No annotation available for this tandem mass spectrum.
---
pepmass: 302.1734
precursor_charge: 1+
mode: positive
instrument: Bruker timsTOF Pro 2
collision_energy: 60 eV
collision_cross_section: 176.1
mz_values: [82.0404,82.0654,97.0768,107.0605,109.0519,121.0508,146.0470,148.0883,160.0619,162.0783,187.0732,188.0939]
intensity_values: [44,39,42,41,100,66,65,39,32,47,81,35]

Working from [M+H]+: M = 302.1734 - 1.0073 = 301.1661 Da.
Candidates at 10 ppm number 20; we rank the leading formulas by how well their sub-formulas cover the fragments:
C14H19N7O +3.4 ppm, 100%
C13H23N3O5 +7.8 ppm, 94%
C15H24FNO4 -9.3 ppm, 67%
C11H20FN7O2 -0.4 ppm, 59%
C12H24N5O2P -2.1 ppm, 59%
Looks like C14H19N7O is the answer: fragments fit, +3.4 ppm, RDBE 9.
Sub-formulas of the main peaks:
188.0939 C9H10N5+, loss of C5H10N2O
187.0732 C8H7N6+, loss of C6H13NO
162.0783 C7H8N5+, loss of C7H12N2O
148.0883 C8H10N3+, loss of C6H10N4O
146.0470 C6H4N5+, loss of C8H16N2O
121.0508 C5H5N4+, loss of C9H15N3O
107.0605 C6H7N2+, loss of C8H13N5O
97.0768 C5H9N2+, loss of C9H11N5O
82.0654 C5H8N+, loss of C9H12N6O
Fragment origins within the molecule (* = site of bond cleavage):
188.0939 *CCN(CC*)c1cncc2ncnn12
121.0508 *c1cncc2ncnn12
97.0768 *CN1CCN(*)CC1
Output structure O=C(CN1CCN(c2cncc3ncnn23)CC1)NC1CC1, formula C14H19N7O.
